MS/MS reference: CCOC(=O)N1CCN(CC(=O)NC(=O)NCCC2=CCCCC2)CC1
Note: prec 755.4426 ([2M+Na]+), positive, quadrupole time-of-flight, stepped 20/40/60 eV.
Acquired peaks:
strong (>30%): 389.2164
medium (5-30%): 171.1135 236.1016 264.0958
weak (<5%): 238.1188
Ion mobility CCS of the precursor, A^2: 274.1
